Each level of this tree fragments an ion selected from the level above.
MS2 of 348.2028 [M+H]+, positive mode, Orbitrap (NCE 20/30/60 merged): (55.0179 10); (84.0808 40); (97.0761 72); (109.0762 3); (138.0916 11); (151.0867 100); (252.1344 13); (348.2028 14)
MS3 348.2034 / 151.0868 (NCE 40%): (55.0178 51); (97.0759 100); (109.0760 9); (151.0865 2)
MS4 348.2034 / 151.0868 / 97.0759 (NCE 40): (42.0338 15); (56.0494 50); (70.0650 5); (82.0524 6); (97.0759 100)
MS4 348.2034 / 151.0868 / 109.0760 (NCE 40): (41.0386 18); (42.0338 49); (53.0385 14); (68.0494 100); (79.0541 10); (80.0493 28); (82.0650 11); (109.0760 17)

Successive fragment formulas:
C17H26N5O3+, minus C9H15N3O2 gives C8H11N2O+, minus C3H2O gives C5H9N2+
C17H26N5O3+, minus C9H15N3O2 gives C8H11N2O+, minus C2H2O gives C6H9N2+
Q: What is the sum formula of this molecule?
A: C17H25N5O3
Q: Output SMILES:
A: Cc1cc(C)n(CCC(=O)N2CCCC(OCc3nc(C)no3)C2)n1
Q: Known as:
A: 3-(3,5-DIMETHYL-1H-PYRAZOL-1-YL)-1-{3-[(3-METHYL-1,2,4-OXADIAZOL-5-YL)METHOXY]PIPERIDIN-1-YL}PROPAN-1-ONE
